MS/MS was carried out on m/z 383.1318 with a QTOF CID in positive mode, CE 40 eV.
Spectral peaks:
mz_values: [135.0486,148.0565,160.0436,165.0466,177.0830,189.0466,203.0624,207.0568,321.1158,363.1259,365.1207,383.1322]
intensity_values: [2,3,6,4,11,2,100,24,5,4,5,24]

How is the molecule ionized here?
[M+H]+
Deduce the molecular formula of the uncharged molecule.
C20H16F2N4O2
Resolved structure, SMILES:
c1cc(-n2ccc(C(=O)Nc3cc4c(cc3F)NC(=O)CC4)n2)c(C)cc1F
